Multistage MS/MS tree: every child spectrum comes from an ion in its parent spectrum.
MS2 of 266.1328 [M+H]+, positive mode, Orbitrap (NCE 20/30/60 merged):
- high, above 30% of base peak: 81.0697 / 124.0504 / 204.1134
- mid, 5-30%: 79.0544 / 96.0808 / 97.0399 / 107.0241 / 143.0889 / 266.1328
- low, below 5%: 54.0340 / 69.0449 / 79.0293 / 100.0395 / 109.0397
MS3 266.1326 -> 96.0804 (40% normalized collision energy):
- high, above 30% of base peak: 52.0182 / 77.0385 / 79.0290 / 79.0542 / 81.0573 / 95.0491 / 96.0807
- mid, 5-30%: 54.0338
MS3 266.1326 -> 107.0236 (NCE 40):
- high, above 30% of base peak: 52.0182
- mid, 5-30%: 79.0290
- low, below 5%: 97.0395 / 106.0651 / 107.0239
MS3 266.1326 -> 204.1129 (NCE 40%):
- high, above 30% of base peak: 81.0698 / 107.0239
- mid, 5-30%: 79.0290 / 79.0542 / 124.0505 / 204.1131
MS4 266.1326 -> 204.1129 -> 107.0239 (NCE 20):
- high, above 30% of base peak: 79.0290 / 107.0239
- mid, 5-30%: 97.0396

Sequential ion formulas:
C13H20N3OS+ -(C7H10N2OS)-> C6H10N+
C13H20N3OS+ -(C8H17NS)-> C5H3N2O+
C13H20N3OS+ -(C2H6S)-> C11H14N3O+ -(C6H11N)-> C5H3N2O+
What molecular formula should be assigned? C13H19N3OS
Putative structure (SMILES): CCSC1CCCC(NC(=O)c2cncnc2)C1
